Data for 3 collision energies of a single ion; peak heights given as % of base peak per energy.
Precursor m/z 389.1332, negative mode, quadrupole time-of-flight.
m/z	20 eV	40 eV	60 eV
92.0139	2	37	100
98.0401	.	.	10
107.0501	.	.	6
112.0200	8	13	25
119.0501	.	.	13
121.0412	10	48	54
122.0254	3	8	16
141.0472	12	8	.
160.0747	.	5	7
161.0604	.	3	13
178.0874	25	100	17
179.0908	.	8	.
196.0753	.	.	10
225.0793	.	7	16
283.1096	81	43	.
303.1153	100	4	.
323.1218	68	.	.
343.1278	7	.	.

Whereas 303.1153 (C16H16FN2O3-) is the most intense fragment under gentle conditions, 92.0139 (C5H2NO-) prevails under harsh ones.
{"adduct": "[M+HCOO]-", "fragments": "323.1218 C16H17F2N2O3-; 303.1153 C16H16FN2O3-; 178.0874 C10H12NO2-; 161.0604 C10H9O2-; 141.0472 C6H6FN2O-; 121.0412 C6H5N2O-; 119.0501 C8H7O-; 112.0200 C5H3FNO-", "formula": "C16H19F3N2O3", "smiles": "COc1ccc(CCC(=O)N2CC(C(N)=O)C(C(F)(F)F)C2)cc1"}
